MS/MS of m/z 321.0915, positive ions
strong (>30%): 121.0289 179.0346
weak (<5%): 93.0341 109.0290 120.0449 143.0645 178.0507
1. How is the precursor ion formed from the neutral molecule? [M+H]+
2. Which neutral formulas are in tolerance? C15H16N2O4S (+3.6 ppm), C9H16ClF3N4O3 (-6.5 ppm), C11H20Cl2F2N2O2 (-8.6 ppm); 82 CHNOPSFCl formulas within 10 ppm
3. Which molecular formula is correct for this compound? C15H16N2O4S
4. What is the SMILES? CCN(C(=O)c1ccc(OCC(=O)O)cc1)c1nc(C)cs1
5. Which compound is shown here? 2-{4-[ethyl(4-methyl-1,3-thiazol-2-yl)carbamoyl]phenoxy}acetic acid
6. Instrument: Bruker timsTOF Pro 2
7. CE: 40 eV
